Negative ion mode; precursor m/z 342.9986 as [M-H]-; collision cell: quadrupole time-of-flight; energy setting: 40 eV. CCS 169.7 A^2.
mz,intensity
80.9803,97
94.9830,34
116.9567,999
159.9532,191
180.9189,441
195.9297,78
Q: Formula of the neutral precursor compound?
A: C13H13ClN2O3S2
Q: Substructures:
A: amide; sulfonamide; benzene ring; thiophene; aryl chloride
Q: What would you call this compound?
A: 2-(5-chlorothiophene-2-sulfonamido)-3-phenylpropanamide
Q: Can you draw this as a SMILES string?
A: NC(=O)C(Cc1ccccc1)NS(=O)(=O)c1ccc(Cl)s1
